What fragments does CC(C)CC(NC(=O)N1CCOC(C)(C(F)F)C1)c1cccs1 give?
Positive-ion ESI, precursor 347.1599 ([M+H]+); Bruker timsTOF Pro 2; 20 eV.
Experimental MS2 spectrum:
```text
  97.011 <75> <C5H5S+>
  99.007 <3>
  152.089 <4> <C6H12F2NO+>
  153.074 <48> <C9H13S+>
  155.071 <4>
  178.068 <47> <C10H12NS+>
  195.095 <16> <C10H15N2S+>
  207.095 <4> <C11H15N2S+>
  263.157 <100> <C15H23N2S+>
  347.161 <5> <C16H25F2N2O2S+>
```
Collision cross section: 176.6
